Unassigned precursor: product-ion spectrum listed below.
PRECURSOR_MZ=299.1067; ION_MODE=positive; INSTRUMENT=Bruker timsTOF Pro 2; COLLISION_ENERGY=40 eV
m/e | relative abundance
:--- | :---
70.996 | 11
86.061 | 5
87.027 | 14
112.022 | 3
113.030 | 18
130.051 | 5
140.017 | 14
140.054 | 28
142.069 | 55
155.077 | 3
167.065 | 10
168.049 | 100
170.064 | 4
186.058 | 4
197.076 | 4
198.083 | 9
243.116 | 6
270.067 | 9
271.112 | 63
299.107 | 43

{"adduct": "[M+H]+", "formula": "C13H18N2O4S", "groups": "carboxylic acid, amide, morpholine, thiazole", "smiles": "CCCc1nc(C)c(C(=O)N2CCOC(C(=O)O)C2)s1"}
